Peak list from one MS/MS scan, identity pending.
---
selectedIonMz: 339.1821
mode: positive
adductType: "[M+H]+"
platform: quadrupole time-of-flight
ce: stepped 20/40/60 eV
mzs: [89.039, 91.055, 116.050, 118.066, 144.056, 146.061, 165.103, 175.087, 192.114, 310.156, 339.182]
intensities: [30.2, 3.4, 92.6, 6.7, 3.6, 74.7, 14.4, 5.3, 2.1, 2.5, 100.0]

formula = C19H22N4O2
smiles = COc1ccc(C#N)cc1CN1CCC2(CC1)CC2c1nnc(C)o1
